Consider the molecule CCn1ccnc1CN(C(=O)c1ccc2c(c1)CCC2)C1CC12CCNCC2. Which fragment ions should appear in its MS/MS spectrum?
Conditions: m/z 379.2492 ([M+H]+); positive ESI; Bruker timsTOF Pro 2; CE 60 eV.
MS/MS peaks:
intense: 109.0769 [C6H9N2+],115.0551 [C9H7+],117.0707 [C9H9+],145.0654 [C10H9O+]
moderate: 81.0458 [C4H5N2+],91.0551 [C7H7+]
CCS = 194.1
